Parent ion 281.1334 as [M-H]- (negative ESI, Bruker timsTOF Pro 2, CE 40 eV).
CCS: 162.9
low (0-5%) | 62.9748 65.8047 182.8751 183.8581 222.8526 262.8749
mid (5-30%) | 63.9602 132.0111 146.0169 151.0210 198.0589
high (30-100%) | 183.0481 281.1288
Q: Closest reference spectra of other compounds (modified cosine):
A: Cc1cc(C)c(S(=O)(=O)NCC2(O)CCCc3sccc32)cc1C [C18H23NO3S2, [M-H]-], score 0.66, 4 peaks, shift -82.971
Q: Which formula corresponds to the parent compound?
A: C14H22N2O2S
Q: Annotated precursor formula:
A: C14H21N2O2S-
Q: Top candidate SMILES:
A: CC(C)c1ccccc1S(=O)(=O)NC(CN)C1CC1
